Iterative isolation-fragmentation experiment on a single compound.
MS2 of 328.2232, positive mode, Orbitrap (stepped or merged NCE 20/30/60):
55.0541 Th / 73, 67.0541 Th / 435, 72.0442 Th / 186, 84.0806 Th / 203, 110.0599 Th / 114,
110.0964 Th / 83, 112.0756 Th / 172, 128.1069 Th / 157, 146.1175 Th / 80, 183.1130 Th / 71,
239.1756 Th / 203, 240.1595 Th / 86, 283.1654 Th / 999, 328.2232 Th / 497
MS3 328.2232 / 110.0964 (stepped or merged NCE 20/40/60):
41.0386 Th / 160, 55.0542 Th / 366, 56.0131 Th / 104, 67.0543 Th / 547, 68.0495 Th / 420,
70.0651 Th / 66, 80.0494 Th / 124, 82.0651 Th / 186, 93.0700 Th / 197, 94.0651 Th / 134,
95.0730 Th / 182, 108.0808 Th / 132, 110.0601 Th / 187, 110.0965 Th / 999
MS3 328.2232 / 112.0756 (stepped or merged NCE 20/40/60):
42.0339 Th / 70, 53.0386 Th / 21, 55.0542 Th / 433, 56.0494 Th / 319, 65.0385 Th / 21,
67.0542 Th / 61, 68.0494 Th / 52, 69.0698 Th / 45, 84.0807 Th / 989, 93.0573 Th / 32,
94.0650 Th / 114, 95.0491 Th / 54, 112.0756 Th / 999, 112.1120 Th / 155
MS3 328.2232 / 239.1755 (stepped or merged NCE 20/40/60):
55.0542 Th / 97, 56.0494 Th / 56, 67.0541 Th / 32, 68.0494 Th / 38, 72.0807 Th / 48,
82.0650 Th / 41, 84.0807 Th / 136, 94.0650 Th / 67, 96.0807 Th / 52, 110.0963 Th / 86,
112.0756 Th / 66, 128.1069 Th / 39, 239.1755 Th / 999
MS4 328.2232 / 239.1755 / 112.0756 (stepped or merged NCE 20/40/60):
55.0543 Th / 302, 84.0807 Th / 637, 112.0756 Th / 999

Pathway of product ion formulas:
C16H30N3O4+, minus C9H18N2O4 gives C7H12N+
C16H30N3O4+, minus C10H20N2O3 gives C6H10NO+
C16H30N3O4+, minus C3H7NO2 gives C13H23N2O2+, minus C7H13NO gives C6H10NO+
Fragmented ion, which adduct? [M+H]+
Formula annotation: C16H29N3O4
What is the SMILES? CN(C)C(=O)N1CCC(C(=O)N2CC(CO)OC(C)(C)C2)CC1
